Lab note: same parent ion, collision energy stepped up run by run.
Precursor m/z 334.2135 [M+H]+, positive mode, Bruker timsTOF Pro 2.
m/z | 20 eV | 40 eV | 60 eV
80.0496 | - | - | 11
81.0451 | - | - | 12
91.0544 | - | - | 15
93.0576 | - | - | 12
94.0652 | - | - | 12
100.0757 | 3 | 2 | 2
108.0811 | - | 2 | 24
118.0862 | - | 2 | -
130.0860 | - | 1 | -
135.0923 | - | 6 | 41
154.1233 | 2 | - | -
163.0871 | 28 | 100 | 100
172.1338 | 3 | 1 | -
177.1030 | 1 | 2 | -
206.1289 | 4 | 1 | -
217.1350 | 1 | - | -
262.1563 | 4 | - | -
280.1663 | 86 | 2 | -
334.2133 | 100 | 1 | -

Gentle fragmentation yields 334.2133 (C18H28N3O3+) as the main ion, while stronger fragmentation makes 163.0871 (C9H11N2O+) the main ion.
For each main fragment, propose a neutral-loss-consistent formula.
280.1663 C14H22N3O3+, 163.0871 C9H11N2O+, 135.0923 C8H11N2+, 108.0811 C7H10N+, 94.0652 C6H8N+, 93.0576 C6H7N+, 91.0544 C7H7+, 81.0451 C4H5N2+
Neutral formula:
C18H27N3O3
Q: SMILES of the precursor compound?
O=C(c1n[nH]c2c1CCCCC2)N1CCOC(COCC2CC2)C1
